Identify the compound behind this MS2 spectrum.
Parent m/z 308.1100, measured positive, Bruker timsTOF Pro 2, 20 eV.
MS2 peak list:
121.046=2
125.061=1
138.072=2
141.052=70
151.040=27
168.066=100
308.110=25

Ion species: [M+H]+. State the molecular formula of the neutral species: C16H15F2NO3. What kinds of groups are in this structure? amide, phenol, methoxy, benzene ring, aryl fluoride. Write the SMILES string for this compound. COc1ccc(C(=O)NC(C)c2ccc(F)cc2F)c(O)c1. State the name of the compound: N-[1-(2,4-difluorophenyl)ethyl]-2-hydroxy-4-methoxybenzamide.
